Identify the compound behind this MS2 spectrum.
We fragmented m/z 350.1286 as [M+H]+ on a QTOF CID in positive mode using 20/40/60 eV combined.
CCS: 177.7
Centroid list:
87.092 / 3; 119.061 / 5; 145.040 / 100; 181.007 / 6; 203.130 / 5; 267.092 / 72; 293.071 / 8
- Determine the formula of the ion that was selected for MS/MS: C15H20N5O3S+
- Which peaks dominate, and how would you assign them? 293.071 C12H13N4O3S+, 267.092 C11H15N4O2S+, 181.007 C7H5N2O2S+, 119.061 C7H7N2+
- Which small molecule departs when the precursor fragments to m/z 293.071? C3H7N
- Which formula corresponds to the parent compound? C15H19N5O3S
- Anyone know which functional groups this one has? sulfonamide, urea, pyridine, piperazine
- Deduced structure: O=C(NC1CC1)N1CCN(S(=O)(=O)c2c[nH]c3ncccc23)CC1
